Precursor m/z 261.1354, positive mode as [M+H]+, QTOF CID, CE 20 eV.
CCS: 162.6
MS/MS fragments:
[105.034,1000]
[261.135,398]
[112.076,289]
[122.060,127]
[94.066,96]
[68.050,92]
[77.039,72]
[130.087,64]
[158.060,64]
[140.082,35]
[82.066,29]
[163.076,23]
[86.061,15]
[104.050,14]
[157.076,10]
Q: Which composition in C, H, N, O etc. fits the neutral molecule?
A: C13H16N4O2
Q: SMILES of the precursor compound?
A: CC(O)Cn1cc(CNC(=O)c2ccccc2)nn1
Q: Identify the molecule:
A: N-{[1-(2-hydroxypropyl)-1H-1,2,3-triazol-4-yl]methyl}benzamide
